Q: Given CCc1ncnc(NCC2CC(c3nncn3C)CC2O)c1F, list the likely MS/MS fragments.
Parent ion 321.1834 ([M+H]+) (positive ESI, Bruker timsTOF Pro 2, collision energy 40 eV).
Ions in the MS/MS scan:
79.0551 6
84.0561 11
142.0777 12
146.0715 6
147.0799 17
150.1034 6
154.0781 31
162.1028 100
